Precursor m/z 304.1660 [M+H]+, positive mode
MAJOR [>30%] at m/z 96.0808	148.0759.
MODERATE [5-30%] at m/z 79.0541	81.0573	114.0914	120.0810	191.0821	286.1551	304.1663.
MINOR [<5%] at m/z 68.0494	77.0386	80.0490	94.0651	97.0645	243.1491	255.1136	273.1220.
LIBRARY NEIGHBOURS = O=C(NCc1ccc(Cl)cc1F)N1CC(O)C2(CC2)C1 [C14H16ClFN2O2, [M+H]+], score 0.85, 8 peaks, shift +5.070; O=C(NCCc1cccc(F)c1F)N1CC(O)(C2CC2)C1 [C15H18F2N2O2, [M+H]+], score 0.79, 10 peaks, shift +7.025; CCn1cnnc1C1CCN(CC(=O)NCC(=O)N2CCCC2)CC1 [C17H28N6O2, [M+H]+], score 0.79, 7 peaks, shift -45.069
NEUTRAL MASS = 303.1583
CANDIDATE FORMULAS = C16H21N3O3 (+1.4 ppm), C14H23F2N3S (+2.1 ppm), C13H25ClF3NO (+3.5 ppm), C15H26ClNO3 (-4.6 ppm), C13H25N3O3S (-9.7 ppm); 20 CHNOPSFCl formulas within 10 ppm
FORMULA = C16H21N3O3
NEUTRAL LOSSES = H2O (water) to 286.1551
SMILES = CNC(=O)c1ccc(CNC(=O)N2CC(O)(C3CC3)C2)cc1
INSTRUMENT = Bruker timsTOF Pro 2
COLLISION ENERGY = 20 eV
CCS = 181.0
